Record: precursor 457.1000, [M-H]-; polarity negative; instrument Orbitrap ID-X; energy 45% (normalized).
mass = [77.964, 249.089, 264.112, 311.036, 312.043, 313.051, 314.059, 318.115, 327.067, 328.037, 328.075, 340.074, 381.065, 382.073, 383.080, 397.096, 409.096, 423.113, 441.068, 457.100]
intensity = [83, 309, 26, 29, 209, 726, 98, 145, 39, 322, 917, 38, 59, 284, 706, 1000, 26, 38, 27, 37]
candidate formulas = C17H26F3N2O3PS2 (-0.4 ppm), C21H22N4O4S2 (-2.1 ppm), C19H23ClN2O9 (-4.2 ppm); 188 CHNOPSFCl formulas within 5 ppm
formula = C21H22N4O4S2
fragments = 397.096 C19H17N4O4S-, 328.075 C16H14N3O3S-, 312.043 C15H10N3O3S-
class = Organoheterocyclic compounds > Quinolines and derivatives > Quinoline carboxamides
smiles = COc1cccc2c(Nc3ccc(S(N)(=O)=O)cc3)cc(C(=O)N3CCSCC3)nc12
name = 4-{[8-METHOXY-2-(THIOMORPHOLINE-4-CARBONYL)QUINOLIN-4-YL]AMINO}BENZENE-1-SULFONAMIDE
